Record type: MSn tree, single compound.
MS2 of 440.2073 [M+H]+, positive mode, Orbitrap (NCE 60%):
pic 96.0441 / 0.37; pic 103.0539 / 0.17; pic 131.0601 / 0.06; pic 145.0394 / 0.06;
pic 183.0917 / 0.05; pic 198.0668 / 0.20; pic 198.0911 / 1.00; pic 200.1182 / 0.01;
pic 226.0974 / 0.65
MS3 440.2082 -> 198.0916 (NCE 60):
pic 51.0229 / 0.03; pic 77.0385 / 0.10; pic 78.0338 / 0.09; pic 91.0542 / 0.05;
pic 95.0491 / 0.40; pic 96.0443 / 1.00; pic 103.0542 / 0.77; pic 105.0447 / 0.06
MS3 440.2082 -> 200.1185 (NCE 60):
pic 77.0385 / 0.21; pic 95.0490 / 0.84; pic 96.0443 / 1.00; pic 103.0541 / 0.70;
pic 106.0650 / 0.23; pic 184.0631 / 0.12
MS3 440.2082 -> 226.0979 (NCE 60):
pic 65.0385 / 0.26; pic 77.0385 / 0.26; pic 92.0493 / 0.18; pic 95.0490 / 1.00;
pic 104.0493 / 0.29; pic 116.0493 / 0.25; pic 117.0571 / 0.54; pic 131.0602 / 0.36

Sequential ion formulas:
C26H26N5O2+ -(C13H14N4O)-> C13H12NO+
C26H26N5O2+ -(C14H12N2O2)-> C12H14N3+
C26H26N5O2+ -(C13H14N2O)-> C13H12N3O+
formula	C26H25N5O2
smiles	O=C(Nc1cc(C2CC2)nn1-c1ccccc1)NC(Cn1ccccc1=O)c1ccccc1
